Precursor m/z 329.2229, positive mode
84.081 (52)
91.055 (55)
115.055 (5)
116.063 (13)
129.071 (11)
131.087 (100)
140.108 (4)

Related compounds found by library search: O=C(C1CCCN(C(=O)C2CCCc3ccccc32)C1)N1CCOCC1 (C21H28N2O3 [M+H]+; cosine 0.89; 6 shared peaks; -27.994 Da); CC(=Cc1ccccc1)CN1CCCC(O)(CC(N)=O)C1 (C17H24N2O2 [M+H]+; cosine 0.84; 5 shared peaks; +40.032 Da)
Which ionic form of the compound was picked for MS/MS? [M+H]+
Formula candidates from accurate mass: C20H28N2O2 (+1.7 ppm), C15H29ClN6 (+4.3 ppm), C13H25FN8O (+6.4 ppm); 19 CHNOPSFCl formulas within 10 ppm
Which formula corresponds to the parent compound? C20H28N2O2
Which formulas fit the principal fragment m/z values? 131.087 C10H11+; 91.055 C7H7+; 84.081 C5H10N+
Do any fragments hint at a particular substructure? 91.055 = benzyl/tropylium; 84.081 = tetrahydropyridinium (piperidine type)
Can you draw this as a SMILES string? C1(CC(=O)N2CCCC(NC(=O)CC)C2)CCCc2ccccc21
Instrument: Bruker timsTOF Pro 2
Collision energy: 60 eV
CCS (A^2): 177.8
